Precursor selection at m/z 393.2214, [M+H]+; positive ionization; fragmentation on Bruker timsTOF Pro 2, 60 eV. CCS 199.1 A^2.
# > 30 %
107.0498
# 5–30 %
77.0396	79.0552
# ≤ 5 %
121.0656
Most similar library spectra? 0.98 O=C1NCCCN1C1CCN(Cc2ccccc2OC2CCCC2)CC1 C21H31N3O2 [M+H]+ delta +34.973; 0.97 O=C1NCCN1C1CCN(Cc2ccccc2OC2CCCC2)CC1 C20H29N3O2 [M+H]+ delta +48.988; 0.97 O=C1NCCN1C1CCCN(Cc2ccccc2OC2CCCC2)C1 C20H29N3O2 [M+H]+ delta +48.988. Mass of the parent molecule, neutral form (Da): 392.2134. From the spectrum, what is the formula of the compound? C21H32N2O3S. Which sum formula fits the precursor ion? C21H33N2O3S+. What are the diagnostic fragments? 77.0396 = phenyl. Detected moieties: sulfone, tertiary amine, benzene ring, piperidine. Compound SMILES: C1CN(Cc2ccccc2OC2CCCC2)CCC1N1CCS(=O)(=O)CC1.
